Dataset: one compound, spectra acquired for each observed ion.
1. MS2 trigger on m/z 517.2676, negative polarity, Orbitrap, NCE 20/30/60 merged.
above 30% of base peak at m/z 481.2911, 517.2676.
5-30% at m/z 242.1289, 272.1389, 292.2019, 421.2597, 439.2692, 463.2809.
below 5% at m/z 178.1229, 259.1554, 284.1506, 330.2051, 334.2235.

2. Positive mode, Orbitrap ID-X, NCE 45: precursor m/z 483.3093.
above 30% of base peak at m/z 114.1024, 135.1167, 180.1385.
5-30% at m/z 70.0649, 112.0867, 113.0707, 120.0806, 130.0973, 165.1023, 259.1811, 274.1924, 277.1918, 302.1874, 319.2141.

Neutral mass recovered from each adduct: 482.2982 from 517.2676 as [M+Cl]-; 482.3020 from 483.3093 as [M+H]+.
formula: C26H38N6O3
fragments: from the [M+Cl]- precursor, 481.2911 C26H37N6O3-; 463.2809 C26H35N6O2-; 421.2597 C25H33N4O2-; 292.2019 C16H26N3O2-; 242.1289 C14H16N3O-
smiles: NC(=O)C(Cc1ccccc1)NC(=O)C(CCCN=C(N)N)NC(=O)C12CC3CC(CC(C3)C1)C2
